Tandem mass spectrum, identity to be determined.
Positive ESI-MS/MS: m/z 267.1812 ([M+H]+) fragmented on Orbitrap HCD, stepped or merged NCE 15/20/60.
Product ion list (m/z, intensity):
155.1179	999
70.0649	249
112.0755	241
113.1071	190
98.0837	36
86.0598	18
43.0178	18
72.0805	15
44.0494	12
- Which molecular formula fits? C13H22N4O2
- What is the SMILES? CC(=O)N1CCN(C(C)c2nc(C(C)C)no2)CC1
